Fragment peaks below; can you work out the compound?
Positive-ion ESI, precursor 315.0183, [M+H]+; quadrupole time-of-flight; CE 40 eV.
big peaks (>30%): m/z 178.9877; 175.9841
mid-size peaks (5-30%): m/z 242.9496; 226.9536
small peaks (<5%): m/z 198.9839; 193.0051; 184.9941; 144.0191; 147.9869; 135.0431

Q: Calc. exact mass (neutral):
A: 314.0104
Q: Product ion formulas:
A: 242.9496 C7H3ClF3O2S+; 226.9536 C7H3ClF3OS+; 178.9877 C7H3ClF3+
Q: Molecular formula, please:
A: C10H10ClF3N2O2S
Q: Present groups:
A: secondary amine, sulfonamide, benzene ring, trifluoromethyl, aryl chloride
Q: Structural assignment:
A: O=S(=O)(NC1CNC1)c1ccc(Cl)cc1C(F)(F)F
